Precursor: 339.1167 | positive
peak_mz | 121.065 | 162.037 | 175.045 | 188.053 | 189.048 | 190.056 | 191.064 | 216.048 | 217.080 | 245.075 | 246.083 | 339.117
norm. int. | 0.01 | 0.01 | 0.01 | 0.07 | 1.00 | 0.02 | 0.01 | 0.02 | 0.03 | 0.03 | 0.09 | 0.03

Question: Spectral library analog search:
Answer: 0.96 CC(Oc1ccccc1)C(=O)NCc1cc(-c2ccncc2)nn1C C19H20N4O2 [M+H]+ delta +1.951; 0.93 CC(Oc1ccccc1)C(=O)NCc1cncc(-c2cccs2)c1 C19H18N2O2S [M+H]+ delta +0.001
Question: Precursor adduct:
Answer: [M+H]+
Question: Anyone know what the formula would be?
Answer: C19H18N2O2S
Question: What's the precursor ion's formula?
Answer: C19H19N2O2S+
Question: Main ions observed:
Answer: 246.083 C13H14N2OS+, 217.080 C12H13N2S+, 189.048 C10H9N2S+
Question: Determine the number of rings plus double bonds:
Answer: 12
Question: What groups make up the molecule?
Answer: amide; benzene ring; pyridine; thiophene
Question: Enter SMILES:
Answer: c1cccc(OC(C)C(=O)NCc2ccnc(-c3ccsc3)c2)c1
Question: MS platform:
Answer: Orbitrap ID-X
Question: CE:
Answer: NCE 45%
